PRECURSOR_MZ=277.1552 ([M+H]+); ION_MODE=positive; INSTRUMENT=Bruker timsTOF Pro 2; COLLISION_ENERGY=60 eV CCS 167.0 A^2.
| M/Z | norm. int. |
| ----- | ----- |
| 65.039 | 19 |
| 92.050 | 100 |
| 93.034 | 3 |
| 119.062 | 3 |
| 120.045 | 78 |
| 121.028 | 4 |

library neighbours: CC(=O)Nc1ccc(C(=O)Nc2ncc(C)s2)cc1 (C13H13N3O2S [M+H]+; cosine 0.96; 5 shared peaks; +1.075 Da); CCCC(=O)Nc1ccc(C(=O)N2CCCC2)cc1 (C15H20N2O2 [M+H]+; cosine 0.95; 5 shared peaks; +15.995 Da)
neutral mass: 276.1474
formula: C15H20N2O3
precursor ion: C15H21N2O3+
fragments: 120.045 C7H6NO+; 93.034 C6H5O+; 92.050 C6H6N+; 65.039 C5H5+
smiles: CC(=O)Nc1ccc(C(=O)N2C(C)COCC2C)cc1
